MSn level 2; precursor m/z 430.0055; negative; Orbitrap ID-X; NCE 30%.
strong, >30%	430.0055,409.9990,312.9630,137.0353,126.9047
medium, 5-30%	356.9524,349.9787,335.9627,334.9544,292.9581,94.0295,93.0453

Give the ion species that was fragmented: [M-H]-. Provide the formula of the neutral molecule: C15H15FIN3O3. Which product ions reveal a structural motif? 126.9047 = iodide. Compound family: Pyridinecarboxylic acids and derivatives. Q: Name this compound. Pimasertib. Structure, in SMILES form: O=C(NCC(O)CO)c1ccncc1Nc1ccc(I)cc1F.
